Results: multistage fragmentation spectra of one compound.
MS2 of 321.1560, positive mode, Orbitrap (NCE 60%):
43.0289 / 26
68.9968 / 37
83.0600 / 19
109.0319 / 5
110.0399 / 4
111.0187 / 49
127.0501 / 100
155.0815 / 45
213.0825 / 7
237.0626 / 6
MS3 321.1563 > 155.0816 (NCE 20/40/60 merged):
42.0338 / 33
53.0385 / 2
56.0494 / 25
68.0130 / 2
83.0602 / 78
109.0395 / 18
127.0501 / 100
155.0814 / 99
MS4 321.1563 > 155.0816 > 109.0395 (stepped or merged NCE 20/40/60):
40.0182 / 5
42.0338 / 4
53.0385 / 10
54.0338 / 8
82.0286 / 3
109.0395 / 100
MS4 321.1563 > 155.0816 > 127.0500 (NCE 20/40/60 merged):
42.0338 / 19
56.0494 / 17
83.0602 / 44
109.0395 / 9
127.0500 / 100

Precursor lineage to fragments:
C15H21N4O4+ -(C8H10N2O2)-> C7H11N2O2+ -(C2H6O)-> C5H5N2O+
C15H21N4O4+ -(C8H10N2O2)-> C7H11N2O2+ -(C2H4)-> C5H7N2O2+
1. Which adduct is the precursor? [M+H]+
2. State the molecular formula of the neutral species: C15H20N4O4
3. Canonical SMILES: CCOC(=O)c1cnn(-c2nc(OCC)cc(OCC)n2)c1C
